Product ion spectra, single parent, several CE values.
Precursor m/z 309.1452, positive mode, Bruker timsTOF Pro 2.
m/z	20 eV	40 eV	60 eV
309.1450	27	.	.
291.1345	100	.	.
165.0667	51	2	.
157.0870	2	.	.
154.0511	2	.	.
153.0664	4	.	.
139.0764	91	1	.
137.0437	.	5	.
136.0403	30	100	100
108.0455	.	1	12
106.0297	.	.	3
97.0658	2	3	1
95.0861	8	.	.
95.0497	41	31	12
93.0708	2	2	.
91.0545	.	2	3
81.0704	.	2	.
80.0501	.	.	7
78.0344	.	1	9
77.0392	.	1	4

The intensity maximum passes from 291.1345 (C15H19N2O4+) at low energy to 136.0403 (C7H6NO2+) at high energy.
Adduct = [M+H]+
Fragments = 291.1345 C15H19N2O4+, 165.0667 C8H9N2O2+, 139.0764 C8H11O2+, 136.0403 C7H6NO2+, 108.0455 C6H6NO+, 95.0497 C6H7O+
Formula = C15H20N2O5
Smiles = Cn1cccc(C(=O)NCC(C(=O)O)C2CCOCC2)c1=O
